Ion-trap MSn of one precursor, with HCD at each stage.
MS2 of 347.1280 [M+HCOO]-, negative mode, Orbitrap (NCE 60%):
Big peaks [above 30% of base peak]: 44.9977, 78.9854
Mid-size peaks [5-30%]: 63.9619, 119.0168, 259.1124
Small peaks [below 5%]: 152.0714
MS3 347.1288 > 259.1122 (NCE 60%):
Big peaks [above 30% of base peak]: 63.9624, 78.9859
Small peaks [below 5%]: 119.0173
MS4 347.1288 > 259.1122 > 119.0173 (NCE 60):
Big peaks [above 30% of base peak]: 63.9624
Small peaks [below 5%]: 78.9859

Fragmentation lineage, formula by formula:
C14H23N2O6S- -(C3H4O3)-> C11H19N2O3S- -(C7H12N2O)-> C4H7O2S-
{"formula": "C13H22N2O4S", "smiles": "CC(=O)N1CCCCC1C(=O)NCC1(S(C)(=O)=O)CC1", "name": "1-acetyl-N-[(1-methanesulfonylcyclopropyl)methyl]piperidine-2-carboxamide"}
